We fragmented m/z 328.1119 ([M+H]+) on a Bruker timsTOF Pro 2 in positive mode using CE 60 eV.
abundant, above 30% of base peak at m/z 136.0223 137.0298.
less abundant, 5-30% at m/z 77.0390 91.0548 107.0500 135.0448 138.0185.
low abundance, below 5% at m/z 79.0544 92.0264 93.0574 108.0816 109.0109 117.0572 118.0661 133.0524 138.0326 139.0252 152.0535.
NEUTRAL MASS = 327.1041
PRECURSOR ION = C17H18N3O2S+
FRAGMENTS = 137.0298 C7H7NS+; 136.0223 C7H6NS+; 107.0500 C7H7O+; 91.0548 C7H7+; 77.0390 C6H5+
DIAGNOSTIC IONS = 77.0390 = phenyl
FORMULA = C17H17N3O2S
RDBE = 11
GROUPS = methoxy; aniline nitrogen; thioether; benzene ring
SMILES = COc1ccc(-c2nnc(CNc3ccccc3SC)o2)cc1
